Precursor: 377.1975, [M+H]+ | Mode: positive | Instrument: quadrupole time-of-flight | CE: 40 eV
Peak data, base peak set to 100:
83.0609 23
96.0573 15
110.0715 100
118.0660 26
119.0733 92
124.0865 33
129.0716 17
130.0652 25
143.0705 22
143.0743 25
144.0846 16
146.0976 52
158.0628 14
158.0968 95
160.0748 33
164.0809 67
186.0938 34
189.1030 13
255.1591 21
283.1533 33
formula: C22H24N4O2
groups: lactam, aniline nitrogen, benzene ring, pyrazole
smiles: Cc1c(COc2ccccc2)cccc1NC1CCN(c2cnn(C)c2)C1=O
